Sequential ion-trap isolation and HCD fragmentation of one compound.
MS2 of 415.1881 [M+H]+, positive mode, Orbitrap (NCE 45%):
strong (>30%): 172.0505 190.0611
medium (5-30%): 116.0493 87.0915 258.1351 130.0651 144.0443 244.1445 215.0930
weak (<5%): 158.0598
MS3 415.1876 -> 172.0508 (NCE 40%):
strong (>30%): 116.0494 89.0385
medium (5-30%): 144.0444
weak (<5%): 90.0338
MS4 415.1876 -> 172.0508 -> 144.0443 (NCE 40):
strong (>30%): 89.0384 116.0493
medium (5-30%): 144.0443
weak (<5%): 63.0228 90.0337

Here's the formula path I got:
C23H23N6O2+ -(C14H17N3O)-> C9H6N3O+ -(N2)-> C9H6NO+
Determine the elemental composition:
C23H22N6O2
Any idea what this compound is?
2-(1H-INDOL-3-YL)-1-{4-[5-(PYRIDIN-4-YL)-1H-PYRAZOLE-3-CARBONYL]PIPERAZIN-1-YL}ETHAN-1-ONE
SMILES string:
O=C(Cc1c[nH]c2ccccc12)N1CCN(C(=O)c2cc(-c3ccncc3)n[nH]2)CC1
